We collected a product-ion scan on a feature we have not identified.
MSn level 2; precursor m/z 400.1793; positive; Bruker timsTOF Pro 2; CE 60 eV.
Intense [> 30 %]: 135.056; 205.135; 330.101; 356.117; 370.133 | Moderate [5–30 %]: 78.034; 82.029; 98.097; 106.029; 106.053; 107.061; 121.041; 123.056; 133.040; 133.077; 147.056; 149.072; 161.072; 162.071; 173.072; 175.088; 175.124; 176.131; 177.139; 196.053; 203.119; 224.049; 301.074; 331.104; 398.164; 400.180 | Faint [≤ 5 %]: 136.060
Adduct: [M+H]+
Formula: C22H26ClN3O2
Smiles: CC1CCN(c2ccc(C(=O)N3CCOC(c4ccc(Cl)cc4)C3)cn2)CC1
Name: 2-(4-chlorophenyl)-4-[6-(4-methylpiperidin-1-yl)pyridine-3-carbonyl]morpholine
